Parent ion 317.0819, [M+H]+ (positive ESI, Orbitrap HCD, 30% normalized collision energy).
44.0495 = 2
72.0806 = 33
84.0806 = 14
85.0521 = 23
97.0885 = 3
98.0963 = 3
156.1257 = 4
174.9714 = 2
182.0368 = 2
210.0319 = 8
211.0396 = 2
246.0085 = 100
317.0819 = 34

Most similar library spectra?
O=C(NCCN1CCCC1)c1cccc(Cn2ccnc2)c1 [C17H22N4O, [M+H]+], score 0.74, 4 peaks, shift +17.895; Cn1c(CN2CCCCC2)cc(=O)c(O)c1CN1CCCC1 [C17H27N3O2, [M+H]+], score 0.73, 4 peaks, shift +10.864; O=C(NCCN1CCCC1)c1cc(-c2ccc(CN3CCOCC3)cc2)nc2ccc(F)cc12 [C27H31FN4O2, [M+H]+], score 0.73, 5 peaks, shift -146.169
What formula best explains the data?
C14H18Cl2N2O2
Write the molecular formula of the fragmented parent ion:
C14H19Cl2N2O2+
What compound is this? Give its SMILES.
O=C(COc1ccc(Cl)cc1Cl)NCCN1CCCC1
